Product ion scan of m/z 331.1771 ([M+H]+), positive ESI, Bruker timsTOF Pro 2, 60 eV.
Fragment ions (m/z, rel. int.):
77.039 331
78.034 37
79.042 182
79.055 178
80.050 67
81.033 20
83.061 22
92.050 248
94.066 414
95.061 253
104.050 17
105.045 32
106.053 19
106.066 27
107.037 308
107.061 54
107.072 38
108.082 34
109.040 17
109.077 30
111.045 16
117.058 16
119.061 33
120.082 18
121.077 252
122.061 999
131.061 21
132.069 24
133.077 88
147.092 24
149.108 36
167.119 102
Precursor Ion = C17H23N4O3+
Formula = C17H22N4O3
Rdbe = 9
Smiles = c1(CNC(=O)C2CCCOC2c2ccnn2C)cccc(OC)n1
